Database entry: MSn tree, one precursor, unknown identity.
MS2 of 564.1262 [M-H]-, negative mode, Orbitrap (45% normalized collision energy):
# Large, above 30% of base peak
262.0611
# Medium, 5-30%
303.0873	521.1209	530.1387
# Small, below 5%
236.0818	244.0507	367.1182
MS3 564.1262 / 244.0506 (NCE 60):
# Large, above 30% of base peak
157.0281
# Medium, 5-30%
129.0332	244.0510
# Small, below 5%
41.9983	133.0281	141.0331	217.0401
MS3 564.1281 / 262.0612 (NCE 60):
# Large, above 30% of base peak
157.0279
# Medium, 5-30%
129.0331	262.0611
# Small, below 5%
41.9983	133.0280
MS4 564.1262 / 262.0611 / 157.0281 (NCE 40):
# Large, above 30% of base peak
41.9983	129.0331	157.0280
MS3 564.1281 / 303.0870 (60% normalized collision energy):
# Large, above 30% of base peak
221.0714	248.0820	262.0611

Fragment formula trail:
C29H22N7O2S2-, minus C14H16N4OS2 gives C15H6N3O-
C29H22N7O2S2-, minus C14H14N4S2 gives C15H8N3O2-, minus C7H5O gives C8H3N3O-
- Proposed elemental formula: C29H23N7O2S2
- Suggested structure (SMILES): O=C(c1ccccc1)c1ccc2nc(NC(=O)c3csc(C4CCN(c5ncnc6ccsc56)CC4)n3)[nH]c2c1
